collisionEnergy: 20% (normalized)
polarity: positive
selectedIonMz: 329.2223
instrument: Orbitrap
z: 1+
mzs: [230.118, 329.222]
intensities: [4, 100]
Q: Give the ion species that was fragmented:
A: [M+H]+
Q: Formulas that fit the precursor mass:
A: C20H28N2O2 (-0.2 ppm), C15H29ClN6 (+2.4 ppm), C13H25FN8O (+4.5 ppm); 11 CHNOPSFCl formulas within 5 ppm
Q: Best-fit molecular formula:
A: C20H28N2O2
Q: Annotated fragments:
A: 230.118 C14H16NO2+
Q: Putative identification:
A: N-[4-(1-azepanylcarbonyl)phenyl]cyclohexanecarboxamide
Q: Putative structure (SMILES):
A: O=C(Nc1ccc(C(=O)N2CCCCCC2)cc1)C1CCCCC1
